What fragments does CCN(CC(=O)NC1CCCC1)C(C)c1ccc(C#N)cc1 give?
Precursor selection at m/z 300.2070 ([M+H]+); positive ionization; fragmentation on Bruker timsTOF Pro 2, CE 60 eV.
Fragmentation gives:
#m/e,Rel. Int.,ion
69.070,0.023,C5H9+
77.039,0.347,C6H5+
86.096,0.026,C5H12N+
101.039,0.022,C8H5+
102.035,0.029,C7H4N+
102.047,0.033,C8H6+
103.054,1.000,C8H7+
104.050,0.127,C7H6N+
128.050,0.067,C9H6N+
130.066,0.417,C9H8N+
Ion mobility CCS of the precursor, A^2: 179.5
